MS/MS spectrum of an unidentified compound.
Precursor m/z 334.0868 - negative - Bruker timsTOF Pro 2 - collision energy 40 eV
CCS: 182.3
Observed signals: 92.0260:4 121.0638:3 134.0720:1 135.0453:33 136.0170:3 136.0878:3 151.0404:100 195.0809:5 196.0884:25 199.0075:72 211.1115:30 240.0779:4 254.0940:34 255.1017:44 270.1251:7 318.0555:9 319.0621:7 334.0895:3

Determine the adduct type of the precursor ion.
[M-H]-
The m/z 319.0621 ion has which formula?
C14H13N3O4S-
Which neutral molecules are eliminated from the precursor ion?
CH3 (a methyl radical) to 319.0621
Which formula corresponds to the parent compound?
C15H17N3O4S
Functional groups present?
ester, methoxy, aniline nitrogen, sulfonamide, benzene ring, pyridine
Putative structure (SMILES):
c1cc(S(=O)(=O)Nc2ccc(N(C)C)nc2)ccc1C(=O)OC
What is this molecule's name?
methyl 4-{[6-(dimethylamino)pyridin-3-yl]sulfamoyl}benzoate
